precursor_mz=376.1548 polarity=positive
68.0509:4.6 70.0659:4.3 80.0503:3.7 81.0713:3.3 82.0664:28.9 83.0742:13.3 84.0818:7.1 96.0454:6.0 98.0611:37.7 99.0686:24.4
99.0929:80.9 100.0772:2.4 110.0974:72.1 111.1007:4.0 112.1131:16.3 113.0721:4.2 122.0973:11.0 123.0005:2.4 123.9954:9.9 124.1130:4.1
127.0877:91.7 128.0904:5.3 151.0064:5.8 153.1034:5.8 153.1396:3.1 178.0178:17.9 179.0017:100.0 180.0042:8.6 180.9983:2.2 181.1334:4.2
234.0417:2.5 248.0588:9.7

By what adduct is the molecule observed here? [M+H]+. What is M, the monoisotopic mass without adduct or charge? 375.1462. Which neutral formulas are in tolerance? C18H22ClN5O2 (+3.5 ppm), C18H30ClNOS2 (+4.8 ppm), C15H28ClF2NO3S (+7.7 ppm), C11H18F5N7O2 (+8.8 ppm), C11H27ClFN7S2 (+8.9 ppm); 89 CHNOPSFCl formulas within 10 ppm. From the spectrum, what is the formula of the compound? C18H22ClN5O2. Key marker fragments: 84.0818 = tetrahydropyridinium (piperidine type). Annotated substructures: amide, lactam, tertiary amine, benzene ring, piperidine, pyrazole, aryl chloride. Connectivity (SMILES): c1cc(Cl)cc2c(C(=O)NC3CCN(C4CCN(C)C4=O)CC3)n[nH]c12. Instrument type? Bruker timsTOF Pro 2. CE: 60 eV. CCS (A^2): 190.8.
